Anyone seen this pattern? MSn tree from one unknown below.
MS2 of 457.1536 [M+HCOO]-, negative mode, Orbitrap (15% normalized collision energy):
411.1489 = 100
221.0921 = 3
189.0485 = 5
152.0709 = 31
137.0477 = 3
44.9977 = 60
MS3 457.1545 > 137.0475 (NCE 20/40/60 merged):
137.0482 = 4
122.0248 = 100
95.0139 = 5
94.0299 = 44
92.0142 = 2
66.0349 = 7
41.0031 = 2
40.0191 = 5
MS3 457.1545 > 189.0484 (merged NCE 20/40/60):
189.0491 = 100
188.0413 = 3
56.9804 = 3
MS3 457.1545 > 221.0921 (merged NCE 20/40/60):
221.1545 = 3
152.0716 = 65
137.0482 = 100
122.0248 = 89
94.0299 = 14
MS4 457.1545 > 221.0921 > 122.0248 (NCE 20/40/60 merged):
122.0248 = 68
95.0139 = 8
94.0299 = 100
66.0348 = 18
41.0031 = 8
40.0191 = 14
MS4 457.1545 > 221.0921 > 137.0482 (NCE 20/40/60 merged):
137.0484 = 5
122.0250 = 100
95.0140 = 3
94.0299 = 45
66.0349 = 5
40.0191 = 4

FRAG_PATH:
C22H25N4O5S- -(C12H16N2O5)-> C10H9N2S-
C22H25N4O5S- -(C11H12N2O2S)-> C11H13N2O3- -(C4H6NO)-> C7H7NO2-
- Anyone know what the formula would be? C21H24N4O3S
- What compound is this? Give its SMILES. COc1cccc(NC(=O)NCCn2nc(-c3ccsc3)cc2C2CC2)c1OC
